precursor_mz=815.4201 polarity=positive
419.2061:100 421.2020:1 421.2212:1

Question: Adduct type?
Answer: [2M+Na]+
Question: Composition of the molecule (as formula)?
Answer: C22H28N4O3
Question: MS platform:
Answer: Bruker timsTOF Pro 2
Question: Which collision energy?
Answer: 40 eV
Question: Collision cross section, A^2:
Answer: 278.6
